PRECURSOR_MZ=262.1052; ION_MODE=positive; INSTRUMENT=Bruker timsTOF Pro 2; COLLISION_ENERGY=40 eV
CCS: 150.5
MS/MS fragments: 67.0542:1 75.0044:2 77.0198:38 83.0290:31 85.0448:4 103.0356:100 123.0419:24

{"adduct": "[M+H-NH3]+", "candidate_formulas": "C13H21F2O2P (-0.9 ppm), C12H17F3N2O2 (+0.9 ppm), C9H18F4N2O3 (-3.2 ppm), C7H18ClF3N6 (+4.0 ppm), C12H20F2N2OS (-7.1 ppm); 20 CHNOPSFCl formulas within 10 ppm", "formula": "C12H17F3N2O2", "fragments": "123.0419 C5H6F3+; 103.0356 C5H5F2+; 85.0448 C5H6F+; 83.0290 C5H4F+; 77.0198 C3H3F2+", "smiles": "FC(F)(F)C1(C(=O)NC2CCC(C(N)=O)C2)CCC1"}
